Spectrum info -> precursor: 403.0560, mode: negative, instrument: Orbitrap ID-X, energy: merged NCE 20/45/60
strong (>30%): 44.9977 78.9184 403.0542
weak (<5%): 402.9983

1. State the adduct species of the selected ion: [M-H]-
2. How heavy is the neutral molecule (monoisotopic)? 404.0637
3. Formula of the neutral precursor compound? C21H17BrN4
4. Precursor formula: C21H16BrN4-
5. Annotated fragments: 78.9184 Br-
6. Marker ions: 78.9184 = bromide
7. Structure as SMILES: Cc1ccc(Nc2nnc(Cc3ccncc3)c3ccccc23)cc1Br
